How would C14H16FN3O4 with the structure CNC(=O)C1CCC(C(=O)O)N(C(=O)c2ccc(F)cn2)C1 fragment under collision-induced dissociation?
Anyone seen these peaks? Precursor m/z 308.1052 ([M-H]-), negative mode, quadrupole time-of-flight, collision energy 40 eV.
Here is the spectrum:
76.0193; 243 "C5H2N-" / 96.0258; 1000 "C5H3FN-" / 112.0768; 453 "C6H10NO-" / 149.0515; 177 "C8H6FN2-" / 189.0839; 270 "C11H10FN2-" / 203.0626; 403 "C11H8FN2O-" / 205.0782; 199 "C11H10FN2O-" / 207.0935; 387 "C11H12FN2O-"
Collision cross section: 167.7
